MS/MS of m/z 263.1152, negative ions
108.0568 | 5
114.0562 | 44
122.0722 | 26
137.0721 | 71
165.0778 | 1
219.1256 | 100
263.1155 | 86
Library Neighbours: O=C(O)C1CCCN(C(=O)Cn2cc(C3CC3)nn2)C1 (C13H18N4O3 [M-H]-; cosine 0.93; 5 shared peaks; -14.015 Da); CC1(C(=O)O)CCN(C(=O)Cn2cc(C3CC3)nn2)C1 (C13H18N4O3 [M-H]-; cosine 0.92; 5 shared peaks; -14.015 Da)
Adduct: [M-H]-
Formula: C12H16N4O3
Smiles: O=C(O)C1CCN(C(=O)Cn2cc(C3CC3)nn2)C1
Instrument: Bruker timsTOF Pro 2
Collision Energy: 20/40/60 eV combined
Ccs: 163.2
